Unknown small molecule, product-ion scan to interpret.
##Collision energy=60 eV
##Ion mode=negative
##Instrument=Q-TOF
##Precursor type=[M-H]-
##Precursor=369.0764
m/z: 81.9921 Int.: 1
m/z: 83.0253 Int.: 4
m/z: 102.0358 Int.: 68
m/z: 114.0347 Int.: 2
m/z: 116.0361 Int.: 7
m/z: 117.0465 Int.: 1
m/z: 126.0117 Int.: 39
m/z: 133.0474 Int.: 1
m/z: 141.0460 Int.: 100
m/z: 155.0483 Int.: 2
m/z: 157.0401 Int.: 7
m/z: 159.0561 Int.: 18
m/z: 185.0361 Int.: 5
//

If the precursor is [M-H]-, then M = 369.0764 + 1.0073 = 370.0837 Da.
How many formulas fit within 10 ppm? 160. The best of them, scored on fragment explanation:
C13H12F2N6O5 -0.1 ppm, 100%
C15H18N2O7S +0.6 ppm, 100%
C18H15ClN4O3 +1.1 ppm, 100%
C17H15N4O4P +1.6 ppm, 100%
The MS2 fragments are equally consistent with C18H15ClN4O3 and with C13H12F2N6O5; C18H15ClN4O3 is the formula (+1.1 ppm, RDBE 13).
Interpreting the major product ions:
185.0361 C10H5N2O2-, loss of C8H9ClN2O
159.0561 C9H7N2O-, loss of C9H7ClN2O2
157.0401 C9H5N2O-, loss of C9H9ClN2O2
141.0460 C9H5N2-, loss of C9H9ClN2O3
126.0117 C6H5ClN-, loss of C12H9N3O3
102.0358 C7H4N-, loss of C11H10ClN3O3
83.0253 C3H3N2O-, loss of C15H11ClN2O2
Likely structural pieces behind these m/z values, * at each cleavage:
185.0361 *C(=O)c1ccc(-c2nnc(C)o2)cc1
159.0561 *c1ccc(-c2nnc(C)o2)cc1
157.0401 *c1ccc(-c2nnc(C)o2)cc1
126.0117 *Nc1ccc(Cl)cc1
Compound: c1(Cl)ccc(NC(=O)CNC(=O)c2ccc(-c3nnc(C)o3)cc2)cc1; Formula: C18H15ClN4O3
